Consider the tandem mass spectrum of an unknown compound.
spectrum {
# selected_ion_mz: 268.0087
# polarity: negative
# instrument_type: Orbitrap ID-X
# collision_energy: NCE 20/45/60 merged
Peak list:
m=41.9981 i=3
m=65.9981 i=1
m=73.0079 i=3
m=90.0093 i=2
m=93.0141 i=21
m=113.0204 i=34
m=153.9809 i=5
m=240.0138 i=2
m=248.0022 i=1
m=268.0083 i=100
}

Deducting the [M-H]- adduct from the precursor gives 268.0087 + 1.0073 = 269.0160 Da.
Accurate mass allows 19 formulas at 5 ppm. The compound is C11H6ClF2N3O (-2.9 ppm, 9 rings plus double bonds).
Working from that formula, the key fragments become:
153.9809 C5HClN3O-, loss of C6H4F2
113.0204 C6H3F2-, loss of C5H2ClN3O
93.0141 C6H2F-, loss of C5H3ClFN3O
41.9981 CNO-, loss of C10H5ClF2N2; cyanate
ID: O=C(Nc1cnc(Cl)nc1)c1ccc(F)c(F)c1  FORMULA: C11H6ClF2N3O
